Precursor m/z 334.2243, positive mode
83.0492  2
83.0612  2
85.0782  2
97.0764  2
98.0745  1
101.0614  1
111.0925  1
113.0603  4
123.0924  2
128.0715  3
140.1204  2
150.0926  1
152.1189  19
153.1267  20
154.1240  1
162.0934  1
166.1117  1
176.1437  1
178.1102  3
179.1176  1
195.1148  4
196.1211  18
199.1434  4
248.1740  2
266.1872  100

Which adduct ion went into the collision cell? [M+H]+
Candidate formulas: C17H27N5O2 (+1.6 ppm), C14H31N5O2S (-8.5 ppm), C17H32FNO2S (+9.7 ppm); 13 CHNOPSFCl formulas within 10 ppm
Empirical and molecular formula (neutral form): C17H27N5O2
Product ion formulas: 266.1872 C14H24N3O2+; 199.1434 C10H19N2O2+; 152.1189 C8H14N3+; 128.0715 C6H10NO2+; 113.0603 C6H9O2+
Ring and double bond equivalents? 7
What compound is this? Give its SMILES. O=C(C1OCCC1Cn1ccnc1)N1CCN(C2CCNC2)CC1
Common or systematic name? rac-1-[(2R,3R)-3-[(1H-imidazol-1-yl)methyl]oxolane-2-carbonyl]-4-(pyrrolidin-3-yl)piperazine
Instrument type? Bruker timsTOF Pro 2
Collision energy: 40 eV
CCS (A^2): 170.5
